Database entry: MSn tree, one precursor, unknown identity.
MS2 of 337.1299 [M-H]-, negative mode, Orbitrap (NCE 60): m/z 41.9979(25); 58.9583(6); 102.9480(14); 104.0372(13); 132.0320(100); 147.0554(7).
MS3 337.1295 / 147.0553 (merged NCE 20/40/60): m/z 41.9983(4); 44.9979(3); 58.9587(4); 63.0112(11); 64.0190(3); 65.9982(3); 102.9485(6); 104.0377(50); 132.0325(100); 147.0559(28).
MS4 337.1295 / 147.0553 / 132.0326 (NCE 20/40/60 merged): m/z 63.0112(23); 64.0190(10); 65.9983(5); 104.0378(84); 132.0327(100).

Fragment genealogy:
C18H17N4O3-, minus C10H10N2O2 gives C8H7N2O-, minus CH3 gives C7H4N2O-
Give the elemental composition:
C18H18N4O3
In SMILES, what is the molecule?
COc1ccn2ncc(C(=O)NC(Cc3ccccc3)C(N)=O)c2c1
